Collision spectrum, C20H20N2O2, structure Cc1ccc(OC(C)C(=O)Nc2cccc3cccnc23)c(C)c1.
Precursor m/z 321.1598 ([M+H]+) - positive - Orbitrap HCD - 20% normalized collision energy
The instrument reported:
- Intense, over 30%: 145.076,149.096,171.092,200.095,321.160
- Moderate, 5 to 30%: 144.068,182.084,199.087,303.150
- Faint, up to 5%: 109.076,159.080,177.091
